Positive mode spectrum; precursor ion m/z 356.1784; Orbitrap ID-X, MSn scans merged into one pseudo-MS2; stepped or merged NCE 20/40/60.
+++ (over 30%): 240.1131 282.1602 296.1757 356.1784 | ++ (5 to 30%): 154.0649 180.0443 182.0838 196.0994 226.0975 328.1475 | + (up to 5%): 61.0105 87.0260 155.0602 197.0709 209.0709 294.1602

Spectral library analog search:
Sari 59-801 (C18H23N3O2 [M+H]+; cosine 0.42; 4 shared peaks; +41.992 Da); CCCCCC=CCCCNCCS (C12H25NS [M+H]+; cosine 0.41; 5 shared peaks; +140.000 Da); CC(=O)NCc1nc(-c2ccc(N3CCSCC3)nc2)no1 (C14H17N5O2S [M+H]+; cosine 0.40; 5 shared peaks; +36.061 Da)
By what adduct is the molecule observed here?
[M+H]+
Neutral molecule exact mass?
355.1718
Formula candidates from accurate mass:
C20H25N3OS (-2.0 ppm), C13H22FN9S (+2.3 ppm), C20H22FN3O2 (+4.3 ppm); 23 CHNOPSFCl formulas within 5 ppm
Determine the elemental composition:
C20H25N3OS
Key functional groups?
amide; thioether; benzene ring; pyridine
Assigned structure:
CCC(C)NC(=O)c1ccc(-c2ccc(N3CCSCC3)nc2)cc1
So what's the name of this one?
N-(BUTAN-2-YL)-4-[6-(THIOMORPHOLIN-4-YL)PYRIDIN-3-YL]BENZAMIDE
